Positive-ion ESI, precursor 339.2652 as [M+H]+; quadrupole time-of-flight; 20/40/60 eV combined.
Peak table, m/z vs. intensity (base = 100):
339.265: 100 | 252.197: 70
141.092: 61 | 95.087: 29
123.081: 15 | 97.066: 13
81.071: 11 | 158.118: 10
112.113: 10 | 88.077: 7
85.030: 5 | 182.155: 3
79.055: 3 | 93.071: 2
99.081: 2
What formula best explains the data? C19H34N2O3. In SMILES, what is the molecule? CC(NC(=O)CCC1CCCCO1)C1(N2CCOCC2)CCCC1.
